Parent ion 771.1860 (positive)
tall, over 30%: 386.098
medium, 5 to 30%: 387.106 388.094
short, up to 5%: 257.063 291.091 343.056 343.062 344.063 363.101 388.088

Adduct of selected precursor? [2M+H]+
Which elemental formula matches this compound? C16H17F2N3O4S
MS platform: Bruker timsTOF Pro 2
Energy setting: 40 eV
CCS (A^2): 250.9
